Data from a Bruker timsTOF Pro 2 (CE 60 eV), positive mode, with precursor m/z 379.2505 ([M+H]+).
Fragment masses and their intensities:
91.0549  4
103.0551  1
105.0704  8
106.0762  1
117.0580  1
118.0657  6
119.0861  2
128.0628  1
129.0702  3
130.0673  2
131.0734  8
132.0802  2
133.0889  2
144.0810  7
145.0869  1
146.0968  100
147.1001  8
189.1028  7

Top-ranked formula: C23H30N4O
Which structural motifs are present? aniline nitrogen, urea, benzene ring, pyridine, piperidine
Name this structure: 4-[(3-methylphenyl)amino]-N-[(5,6,7,8-tetrahydroquinolin-2-yl)methyl]piperidine-1-carboxamide
Canonical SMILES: Cc1cccc(NC2CCN(C(=O)NCc3ccc4c(n3)CCCC4)CC2)c1
